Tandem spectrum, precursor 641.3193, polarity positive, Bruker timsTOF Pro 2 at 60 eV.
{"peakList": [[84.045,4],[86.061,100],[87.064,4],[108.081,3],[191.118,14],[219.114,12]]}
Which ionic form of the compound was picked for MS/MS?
[2M+H]+
Write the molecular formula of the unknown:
C17H24N2O2S
Give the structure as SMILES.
O=C(Nc1cccc(CSC2CCCC2)c1)C1COCCN1
